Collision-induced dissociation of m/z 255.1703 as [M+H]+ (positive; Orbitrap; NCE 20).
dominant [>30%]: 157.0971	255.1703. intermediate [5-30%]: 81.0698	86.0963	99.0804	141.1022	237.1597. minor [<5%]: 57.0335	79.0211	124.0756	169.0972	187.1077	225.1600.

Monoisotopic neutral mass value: 254.1630
Which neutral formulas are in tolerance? C13H22N2O3 (-0.1 ppm), C11H24F2N2S (+0.8 ppm), C8H23ClN6O (+3.3 ppm), C7H23N6O2P (+4.0 ppm); 5 CHNOPSFCl formulas within 5 ppm
What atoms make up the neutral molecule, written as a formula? C13H22N2O3
The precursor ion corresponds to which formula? C13H23N2O3+
Which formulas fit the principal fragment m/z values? 157.0971 C7H13N2O2+; 99.0804 C6H11O+; 81.0698 C6H9+
Write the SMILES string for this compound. CCC1(CC)NC(=O)N(CC2CCCOC2)C1=O
